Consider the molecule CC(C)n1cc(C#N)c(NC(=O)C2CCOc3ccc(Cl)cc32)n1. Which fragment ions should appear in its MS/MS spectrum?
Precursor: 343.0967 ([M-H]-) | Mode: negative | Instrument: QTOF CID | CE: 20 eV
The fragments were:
peak_mz:
106.028 133.015 149.083 167.027 175.063 193.006 343.096
int:
45 36 83 570 189 160 999
CCS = 254.5
